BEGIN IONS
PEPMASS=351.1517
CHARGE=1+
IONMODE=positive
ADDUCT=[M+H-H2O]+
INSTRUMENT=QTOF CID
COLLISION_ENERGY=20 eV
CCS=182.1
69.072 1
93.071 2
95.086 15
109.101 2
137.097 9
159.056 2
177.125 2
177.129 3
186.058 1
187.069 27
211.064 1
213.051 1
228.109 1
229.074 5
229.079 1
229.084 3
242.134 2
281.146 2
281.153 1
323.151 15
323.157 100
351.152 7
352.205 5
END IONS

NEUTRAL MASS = 368.1548
CANDIDATE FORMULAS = C18H22F2N2O4 (+0.6 ppm), C11H22F2N8O2S (-1.3 ppm), C23H25ClO2 (+1.8 ppm), C20H29ClO2S (-7.3 ppm); 81 CHNOPSFCl formulas within 10 ppm
FORMULA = C18H22F2N2O4
SMILES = CC(=O)Nc1cc(NC(=O)CC2(C(=O)O)CCCCCC2)c(F)cc1F
